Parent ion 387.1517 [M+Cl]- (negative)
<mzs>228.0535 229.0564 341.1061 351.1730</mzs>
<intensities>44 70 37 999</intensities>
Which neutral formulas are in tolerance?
C18H28N2O3S (+0.7 ppm), C18H25F5O (-0.7 ppm), C11H22F6N6 (+3.6 ppm); 24 CHNOPSFCl formulas within 5 ppm
State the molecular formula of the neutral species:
C18H28N2O3S
Write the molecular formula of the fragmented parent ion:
C18H28ClN2O3S-
Which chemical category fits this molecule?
Benzenoids > Benzene and substituted derivatives > Benzenesulfonamides
Report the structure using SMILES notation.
CC1CCN(CCC2CCCN2S(=O)(=O)c2cccc(O)c2)CC1
Which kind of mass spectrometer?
Orbitrap ID-X
CE:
NCE 20%
